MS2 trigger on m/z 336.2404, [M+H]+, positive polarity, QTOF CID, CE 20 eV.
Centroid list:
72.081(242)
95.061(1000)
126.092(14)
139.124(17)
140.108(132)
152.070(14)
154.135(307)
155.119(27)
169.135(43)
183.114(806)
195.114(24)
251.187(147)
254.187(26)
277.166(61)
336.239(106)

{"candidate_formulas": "C15H34N3O3P (-2.0 ppm), C17H29N5O2 (+3.0 ppm), C12H30ClN9 (+5.5 ppm), C12H27F2N9 (-7.8 ppm), C22H29N3 (-9.0 ppm); 10 CHNOPSFCl formulas within 10 ppm", "formula": "C17H29N5O2", "groups": "amide, urea, pyrazole", "smiles": "C1CC(C(=O)NC)CCC1NC(=O)N(CCC)Cc1cnn(C)c1"}
